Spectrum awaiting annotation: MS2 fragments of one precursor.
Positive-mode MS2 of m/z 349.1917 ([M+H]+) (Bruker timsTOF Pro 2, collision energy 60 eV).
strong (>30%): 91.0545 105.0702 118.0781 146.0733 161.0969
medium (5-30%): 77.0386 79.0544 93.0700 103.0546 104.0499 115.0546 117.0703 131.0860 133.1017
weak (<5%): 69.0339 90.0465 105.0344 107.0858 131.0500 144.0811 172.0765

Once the [M+H]+ adduct is accounted for, M = 349.1917 - 1.0073 = 348.1844 Da.
41 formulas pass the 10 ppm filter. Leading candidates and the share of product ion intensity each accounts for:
C19H25FN2O3 -1.4 ppm, 100%
C22H24N2O2 +1.9 ppm, 100%
C15H21FN8O +6.3 ppm, 100%
Candidate C22H24N2O2 preferred (+1.9 ppm, RDBE 12); candidates such as C19H25FN2O3 achieve the same coverage only with more heteroatom kinds.
Working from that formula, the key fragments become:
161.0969 C11H13O+, loss of C11H12N2O
146.0733 C10H10O+, loss of C12H15N2O
133.1017 C10H13+, loss of C12H12N2O2
118.0781 C9H10+, loss of C13H15N2O2
104.0499 C7H6N+, loss of C15H19NO2
Annotation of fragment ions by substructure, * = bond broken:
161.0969 *C(=O)c1ccc(C(C)(C)C)cc1
133.1017 *c1ccc(C(C)(C)C)cc1
It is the C22H24N2O2 compound drawn as CC(C)(C)c1ccc(C(=O)NCCc2coc(-c3ccccc3)n2)cc1.
